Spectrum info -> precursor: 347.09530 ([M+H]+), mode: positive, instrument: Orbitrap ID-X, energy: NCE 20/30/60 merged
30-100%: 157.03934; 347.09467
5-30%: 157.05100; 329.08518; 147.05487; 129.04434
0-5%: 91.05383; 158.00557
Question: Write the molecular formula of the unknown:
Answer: C19H14N4OS
Question: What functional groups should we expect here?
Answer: amide; benzene ring; thiazole
Question: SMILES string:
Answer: Cc1nc(-c2ccccc2NC(=O)c2ccc3nccnc3c2)cs1
